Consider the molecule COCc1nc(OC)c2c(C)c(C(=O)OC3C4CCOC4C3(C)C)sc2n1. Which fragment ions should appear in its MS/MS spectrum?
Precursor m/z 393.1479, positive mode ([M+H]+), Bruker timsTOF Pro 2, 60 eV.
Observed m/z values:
237.033:66 209.038:6 207.023:100 196.007:46 180.012:7 177.012:9 163.033:23 136.022:8
Ion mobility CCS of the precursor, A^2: 198.1
